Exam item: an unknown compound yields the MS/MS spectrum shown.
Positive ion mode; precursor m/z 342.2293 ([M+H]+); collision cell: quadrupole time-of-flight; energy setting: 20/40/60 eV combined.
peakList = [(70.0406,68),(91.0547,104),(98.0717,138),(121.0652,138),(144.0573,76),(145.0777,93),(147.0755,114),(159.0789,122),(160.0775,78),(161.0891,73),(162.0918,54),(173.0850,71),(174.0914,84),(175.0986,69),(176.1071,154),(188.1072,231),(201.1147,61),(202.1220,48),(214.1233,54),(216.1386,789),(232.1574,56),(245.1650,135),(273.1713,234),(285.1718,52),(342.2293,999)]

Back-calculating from [M+H]+, 342.2293 - 1.0073 yields a neutral mass of 341.2220 Da.
Candidate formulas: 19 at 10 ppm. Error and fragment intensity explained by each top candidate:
C11H29ClFN9 +0.5 ppm, 40%
C19H27N5O +1.4 ppm, 88%
C16H28FN5O2 -2.0 ppm, 39%
C17H32N3O2P -3.5 ppm, 37%
C14H27F4N5 +5.2 ppm, 64%
With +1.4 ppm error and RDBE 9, C19H27N5O fits the fragments better than the alternatives.
Explaining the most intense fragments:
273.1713 C15H21N4O+, loss of C4H7N
245.1650 C15H21N2O+, loss of C4H7N3
216.1386 C14H18NO+, loss of C5H10N4
188.1072 C12H14NO+, loss of C7H14N4
176.1071 C11H14NO+, loss of C8H14N4
159.0789 C11H11O+, loss of C8H17N5
121.0652 C8H9O+, loss of C11H19N5
98.0717 C4H8N3+, loss of C15H20N2O
91.0547 C7H7+, loss of C12H21N5O; benzyl/tropylium
Q: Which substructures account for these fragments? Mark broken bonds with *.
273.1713 *CC(NCc1ncnn1CC)C(*)c1cccc(OC)c1
245.1650 *CNC1CCN(C2CC2)C1c1cccc(OC)c1
216.1386 *C1CCN(C2CC2)C1c1cccc(OC)c1
188.1072 *CN(C1CC1)C(*)c1cccc(OC)c1
Hit: 1-cyclopropyl-N-[(1-ethyl-1H-1,2,4-triazol-5-yl)methyl]-2-(3-methoxyphenyl)pyrrolidin-3-amine, C19H27N5O, CCn1ncnc1CNC1CCN(C2CC2)C1c1cccc(OC)c1
